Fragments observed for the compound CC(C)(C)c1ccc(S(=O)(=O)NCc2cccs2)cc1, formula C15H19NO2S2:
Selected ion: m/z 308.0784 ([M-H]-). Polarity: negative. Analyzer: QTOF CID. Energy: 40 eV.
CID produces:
> 30 %: 82.997 [C4H3S-]	197.063 [C10H13O2S-] | 5–30 %: 133.103 [C10H13-]	212.075 [C10H14NO2S-] | ≤ 5 %: 149.096	308.076 [C15H18NO2S2-]
CCS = 177.6
